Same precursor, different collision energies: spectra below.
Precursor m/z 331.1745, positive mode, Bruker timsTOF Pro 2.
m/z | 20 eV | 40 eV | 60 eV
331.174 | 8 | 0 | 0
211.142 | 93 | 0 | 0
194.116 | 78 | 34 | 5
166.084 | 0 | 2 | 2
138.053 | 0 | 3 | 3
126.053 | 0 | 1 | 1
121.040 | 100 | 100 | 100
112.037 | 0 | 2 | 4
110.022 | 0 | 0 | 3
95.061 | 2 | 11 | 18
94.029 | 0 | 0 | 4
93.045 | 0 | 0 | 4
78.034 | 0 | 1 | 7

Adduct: [M+H]+
Fragments: 211.142 C9H18F3N2+, 194.116 C9H15F3N+, 121.040 C6H5N2O+, 95.061 C5H7N2+
Formula: C15H21F3N4O
Smiles: O=C(NCCC1CCN(CC(F)(F)F)CC1)Nc1cccnc1
